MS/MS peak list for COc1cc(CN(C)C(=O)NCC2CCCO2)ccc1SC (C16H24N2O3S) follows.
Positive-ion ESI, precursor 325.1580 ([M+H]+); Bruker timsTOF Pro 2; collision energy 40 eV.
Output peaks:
mz;Abundance
167.053;1.000
152.030;0.118
169.050;0.056
151.022;0.050
CCS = 176.8
